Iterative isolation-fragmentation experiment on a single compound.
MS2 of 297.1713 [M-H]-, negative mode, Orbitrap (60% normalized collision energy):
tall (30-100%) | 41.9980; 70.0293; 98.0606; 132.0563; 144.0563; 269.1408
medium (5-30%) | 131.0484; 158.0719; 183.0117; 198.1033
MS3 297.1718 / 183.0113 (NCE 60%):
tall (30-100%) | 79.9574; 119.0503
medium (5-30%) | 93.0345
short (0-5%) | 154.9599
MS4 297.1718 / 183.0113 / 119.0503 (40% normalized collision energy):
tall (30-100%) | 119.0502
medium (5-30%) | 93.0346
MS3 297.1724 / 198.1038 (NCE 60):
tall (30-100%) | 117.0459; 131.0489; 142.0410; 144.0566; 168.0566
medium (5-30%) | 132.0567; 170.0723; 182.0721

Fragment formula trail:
C17H21N4O-, minus C5H9NO gives C12H12N3-
Elemental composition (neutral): C17H22N4O. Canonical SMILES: O=C(NC1CCN(c2nc3ccccc3[nH]2)CC1)C1CCC1.
